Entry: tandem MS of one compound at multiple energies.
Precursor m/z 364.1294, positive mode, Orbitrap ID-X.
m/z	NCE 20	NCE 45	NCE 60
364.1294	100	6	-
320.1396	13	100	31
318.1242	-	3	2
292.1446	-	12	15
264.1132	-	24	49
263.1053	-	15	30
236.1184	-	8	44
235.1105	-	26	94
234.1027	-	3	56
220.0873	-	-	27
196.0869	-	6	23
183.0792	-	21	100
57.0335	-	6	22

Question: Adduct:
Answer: [M+H]+
Question: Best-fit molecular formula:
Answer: C20H17N3O4
Question: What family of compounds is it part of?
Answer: Camptothecins
Question: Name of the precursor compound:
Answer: 9-Aminocamptothecin
Question: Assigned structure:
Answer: CCC1(O)C(=O)OCc2c1cc1n(c2=O)Cc2cc3c(N)cccc3nc2-1
